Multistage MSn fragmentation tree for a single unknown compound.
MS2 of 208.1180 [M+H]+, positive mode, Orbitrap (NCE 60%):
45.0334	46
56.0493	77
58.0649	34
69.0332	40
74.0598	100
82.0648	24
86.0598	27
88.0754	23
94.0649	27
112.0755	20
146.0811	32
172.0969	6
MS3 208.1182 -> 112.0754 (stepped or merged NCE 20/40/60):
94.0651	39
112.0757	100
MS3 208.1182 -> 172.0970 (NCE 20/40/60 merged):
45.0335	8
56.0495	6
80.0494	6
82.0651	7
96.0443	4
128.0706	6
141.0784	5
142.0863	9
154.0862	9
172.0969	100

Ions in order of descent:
C8H18NO5+ -(C2H8O4)-> C6H10NO+
C8H18NO5+ -(H4O2)-> C8H14NO3+
Question: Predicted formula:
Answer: C8H17NO5
Question: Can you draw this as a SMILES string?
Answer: OCCN1CC(O)C(O)C(O)C1CO
Question: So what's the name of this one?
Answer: Miglitol
Question: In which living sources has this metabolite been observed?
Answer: Hintonia latiflora
